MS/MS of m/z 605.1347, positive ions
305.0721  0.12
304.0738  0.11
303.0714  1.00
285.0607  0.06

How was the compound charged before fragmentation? [2M+H]+. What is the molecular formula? C13H13ClF2N2O2. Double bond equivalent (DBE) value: 7. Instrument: Bruker timsTOF Pro 2. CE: 20 eV. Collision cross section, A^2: 224.5.
